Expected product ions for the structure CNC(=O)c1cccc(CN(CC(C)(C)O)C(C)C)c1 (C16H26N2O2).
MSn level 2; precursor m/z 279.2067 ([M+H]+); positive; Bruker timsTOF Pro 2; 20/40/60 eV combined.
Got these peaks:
n	Peak m/z	intensity	ion
1	261.1967	100	C16H25N2O+
2	148.0763	87	C9H10NO+
3	119.0501	67	C8H7O+
4	219.1502	47	C13H19N2O+
5	279.2072	35	C16H27N2O2+
6	91.0548	33	C7H7+
7	120.0813	14	C8H10N+
8	77.0391	4	C6H5+
9	105.0603	3
10	114.1284	3	C7H16N+
11	118.0656	3	C8H8N+
12	90.0468	2	C7H6+
